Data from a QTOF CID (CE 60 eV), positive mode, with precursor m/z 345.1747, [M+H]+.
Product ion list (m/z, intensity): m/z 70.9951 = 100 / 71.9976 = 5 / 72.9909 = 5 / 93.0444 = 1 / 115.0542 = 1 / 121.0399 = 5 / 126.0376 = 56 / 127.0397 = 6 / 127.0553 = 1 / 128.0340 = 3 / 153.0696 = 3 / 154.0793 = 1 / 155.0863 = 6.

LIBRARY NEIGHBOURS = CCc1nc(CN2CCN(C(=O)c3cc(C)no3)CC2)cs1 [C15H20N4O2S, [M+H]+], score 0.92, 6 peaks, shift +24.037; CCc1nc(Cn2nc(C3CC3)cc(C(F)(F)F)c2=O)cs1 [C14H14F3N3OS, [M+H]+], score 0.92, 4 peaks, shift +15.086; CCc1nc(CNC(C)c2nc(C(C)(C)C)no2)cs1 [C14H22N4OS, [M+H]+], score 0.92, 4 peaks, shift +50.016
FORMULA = C18H24N4OS
SMILES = C1CN(C(=O)c2ccc(NCc3csc(CC)n3)nc2)CCC1C
